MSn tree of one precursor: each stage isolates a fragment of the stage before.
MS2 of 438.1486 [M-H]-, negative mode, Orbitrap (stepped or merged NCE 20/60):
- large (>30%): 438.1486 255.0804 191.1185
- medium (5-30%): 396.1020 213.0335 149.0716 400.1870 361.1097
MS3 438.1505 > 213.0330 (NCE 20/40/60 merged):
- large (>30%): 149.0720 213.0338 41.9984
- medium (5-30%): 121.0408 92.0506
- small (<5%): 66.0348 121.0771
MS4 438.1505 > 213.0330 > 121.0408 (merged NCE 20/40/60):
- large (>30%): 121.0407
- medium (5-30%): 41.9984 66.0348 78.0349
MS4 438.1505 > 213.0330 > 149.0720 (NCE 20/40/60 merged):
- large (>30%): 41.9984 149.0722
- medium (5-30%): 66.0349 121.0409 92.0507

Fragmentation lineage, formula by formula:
C23H24N3O4S- -(C15H15NO)-> C8H9N2O3S- -(O2S)-> C8H9N2O-
- What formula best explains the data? C23H25N3O4S
- Compound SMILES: CC(C)N1CCCn2cc(S(=O)(=O)Nc3ccc(Oc4ccccc4)cc3)cc2C1=O
- What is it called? 1-OXO-N-(4-PHENOXYPHENYL)-2-(PROPAN-2-YL)-1H,2H,3H,4H,5H-PYRROLO[1,2-A][1,4]DIAZEPINE-8-SULFONAMIDE
